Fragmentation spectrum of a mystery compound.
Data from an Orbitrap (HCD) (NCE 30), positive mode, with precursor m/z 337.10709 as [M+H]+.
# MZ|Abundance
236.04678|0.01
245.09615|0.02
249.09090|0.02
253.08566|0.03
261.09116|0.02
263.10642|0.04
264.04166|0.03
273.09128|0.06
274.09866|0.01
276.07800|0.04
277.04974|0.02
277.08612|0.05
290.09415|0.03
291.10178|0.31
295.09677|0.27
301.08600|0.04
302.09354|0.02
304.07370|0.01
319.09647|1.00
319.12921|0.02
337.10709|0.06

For [M+H]+ the neutral molecule weighs 337.10709 - 1.0073 = 336.0998.
45 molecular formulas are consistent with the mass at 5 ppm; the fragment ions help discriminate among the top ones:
C20H16O5 +0.1 ppm, 97%
C11H18FN4O5P -0.2 ppm, 97%
C12H17F5O5 +0.6 ppm, 97%
Equal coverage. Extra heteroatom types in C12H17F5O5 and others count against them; C20H16O5 stands (+0.1 ppm, RDBE 13).
Working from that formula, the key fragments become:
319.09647 C20H15O4+, loss of water (H2O)
295.09677 C18H15O4+, loss of C2H2O
291.10178 C19H15O3+, loss of CH2O2
277.08612 C18H13O3+, loss of C2H4O2
273.09128 C19H13O2+, loss of CH4O3
Predicted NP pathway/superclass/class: Polyketides / Polycyclic aromatic polyketides
What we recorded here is 8-O-methyltetrangomycin, with formula C20H16O5 and SMILES c1ccc(OC)c2c1C(=O)c1c(ccc3c1C(=O)CC(C)(O)C3)C2=O.
